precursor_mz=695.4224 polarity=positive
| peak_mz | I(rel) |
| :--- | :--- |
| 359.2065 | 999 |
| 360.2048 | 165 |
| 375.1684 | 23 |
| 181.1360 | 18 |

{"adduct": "[2M+Na]+", "formula": "C17H28N4O3", "precursor_ion": "C34H56N8NaO6+", "fragments": "359.2065 C17H28N4NaO3+", "smiles": "C1CN(CCOC)CCCN1C(=O)CCc1c(C)nc(C)[nH]c1=O", "instrument": "Bruker timsTOF Pro 2", "collision_energy": "60 eV", "ccs": "246.7"}
